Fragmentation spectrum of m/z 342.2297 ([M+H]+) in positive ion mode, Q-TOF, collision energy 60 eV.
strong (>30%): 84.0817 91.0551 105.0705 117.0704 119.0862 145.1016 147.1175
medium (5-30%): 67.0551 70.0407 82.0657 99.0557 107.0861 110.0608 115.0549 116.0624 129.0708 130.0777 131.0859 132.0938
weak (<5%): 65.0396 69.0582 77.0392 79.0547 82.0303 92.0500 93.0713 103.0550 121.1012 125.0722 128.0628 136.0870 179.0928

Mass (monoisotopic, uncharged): 341.2216. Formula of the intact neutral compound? C19H27N5O. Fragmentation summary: 147.1175 C11H15+, 119.0862 C9H11+, 84.0817 C5H10N+. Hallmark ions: 91.0551 = benzyl/tropylium; 84.0817 = tetrahydropyridinium (piperidine type). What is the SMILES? Cc1cc(C)c(CCNC(=O)N2CCC(n3cncn3)CC2)c(C)c1.
